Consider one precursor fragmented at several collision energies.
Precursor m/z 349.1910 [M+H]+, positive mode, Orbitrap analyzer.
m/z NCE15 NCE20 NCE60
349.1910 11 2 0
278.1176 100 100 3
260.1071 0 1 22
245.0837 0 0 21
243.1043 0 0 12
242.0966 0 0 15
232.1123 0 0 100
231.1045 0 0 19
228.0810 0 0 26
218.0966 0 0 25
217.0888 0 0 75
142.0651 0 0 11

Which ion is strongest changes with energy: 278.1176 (C18H16NO2+) at the low end, 232.1123 (C17H14N+) at the high end.
Q: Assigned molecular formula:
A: C22H24N2O2
Q: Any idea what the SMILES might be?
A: Cc1ccc(C(=CCN2CCCC2)c2cccc(C=CC(=O)O)n2)cc1
Q: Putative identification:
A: Acrivastine
